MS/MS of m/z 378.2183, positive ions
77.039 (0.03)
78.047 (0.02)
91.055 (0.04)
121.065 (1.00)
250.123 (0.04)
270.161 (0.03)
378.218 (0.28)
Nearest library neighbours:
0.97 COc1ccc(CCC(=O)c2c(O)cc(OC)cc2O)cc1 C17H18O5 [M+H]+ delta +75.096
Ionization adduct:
[M+H]+
From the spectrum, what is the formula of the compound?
C23H27N3O2
Assign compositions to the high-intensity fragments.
121.065 C8H9O+; 91.055 C7H7+; 77.039 C6H5+
Marker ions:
121.065 = methoxybenzyl, 91.055 = benzyl/tropylium, 77.039 = phenyl
Deduced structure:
COc1ccc(CN2CCCN(C(=O)Cc3c[nH]c4ccccc34)CC2)cc1
MS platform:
Bruker timsTOF Pro 2
Collision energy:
stepped 20/40/60 eV
CCS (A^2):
187.3
